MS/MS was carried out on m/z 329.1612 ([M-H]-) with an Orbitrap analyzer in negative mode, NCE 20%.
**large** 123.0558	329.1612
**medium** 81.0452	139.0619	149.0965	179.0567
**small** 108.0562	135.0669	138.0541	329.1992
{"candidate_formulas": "C12H23ClN8O (+0.4 ppm), C17H22N4O3 (-2.2 ppm), C14H28F2O4S (+2.5 ppm); 21 CHNOPSFCl formulas within 5 ppm", "formula": "C17H22N4O3", "fragments": "179.0567 C7H7N4O2-, 149.0965 C10H13O-, 81.0452 C4H5N2-", "smiles": "Cc1ccc(C(C)C)c(OCC(=O)NNC(=O)c2cc(C)[nH]n2)c1"}
